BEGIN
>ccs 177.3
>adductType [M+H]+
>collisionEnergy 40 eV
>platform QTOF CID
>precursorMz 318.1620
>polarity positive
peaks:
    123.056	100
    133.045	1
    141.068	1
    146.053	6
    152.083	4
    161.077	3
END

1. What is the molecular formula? C17H20FN3O2
2. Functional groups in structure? amide, benzene ring, pyrazole, aryl fluoride
3. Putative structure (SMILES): CCc1cc(C(=O)NCC2CCOC2c2ccc(F)cc2)[nH]n1
